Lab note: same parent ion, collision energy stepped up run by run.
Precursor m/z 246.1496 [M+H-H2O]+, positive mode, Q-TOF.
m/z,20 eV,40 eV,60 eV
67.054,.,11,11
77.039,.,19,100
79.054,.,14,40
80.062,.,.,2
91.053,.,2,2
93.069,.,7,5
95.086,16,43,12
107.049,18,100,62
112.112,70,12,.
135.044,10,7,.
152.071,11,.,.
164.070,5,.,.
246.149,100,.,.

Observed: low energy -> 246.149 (C15H20NO2+) base peak; high energy -> 77.039 (C6H5+) base peak.
formula: C15H21NO3
smiles: O=C(Cc1ccccc1O)NCC1CCCCC1O
